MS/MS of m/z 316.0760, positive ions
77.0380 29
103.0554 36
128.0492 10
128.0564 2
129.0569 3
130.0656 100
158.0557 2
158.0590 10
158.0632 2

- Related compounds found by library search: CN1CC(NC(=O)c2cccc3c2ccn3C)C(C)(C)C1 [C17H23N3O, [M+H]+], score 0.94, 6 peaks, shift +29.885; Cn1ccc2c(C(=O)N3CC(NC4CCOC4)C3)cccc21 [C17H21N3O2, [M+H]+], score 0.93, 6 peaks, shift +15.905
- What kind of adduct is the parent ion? [M+H]+
- Which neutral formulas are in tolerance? C7H15ClFN7O2S (+2.1 ppm), C15H13N3O3S (+3.1 ppm), C13H15FNO5P (+4.9 ppm), C10H20Cl2N3O2P (+5.4 ppm), C11H17Cl2F2N3O (-9.4 ppm); 62 CHNOPSFCl formulas within 10 ppm
- Which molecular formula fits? C15H13N3O3S
- Which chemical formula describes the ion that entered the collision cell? C15H14N3O3S+
- Which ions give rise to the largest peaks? 130.0656 C9H8N+; 128.0492 C9H6N+; 77.0380 C6H5+
- Are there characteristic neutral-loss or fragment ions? 77.0380 = phenyl
- Does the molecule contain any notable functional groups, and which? carboxylic acid, amide, benzene ring, indole, thiazole
- What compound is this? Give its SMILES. Cn1ccc2c(C(=O)NCc3nc(C(=O)O)cs3)cccc21
- Which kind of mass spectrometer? Bruker timsTOF Pro 2
- Collision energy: 60 eV
- Collision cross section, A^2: 172.2
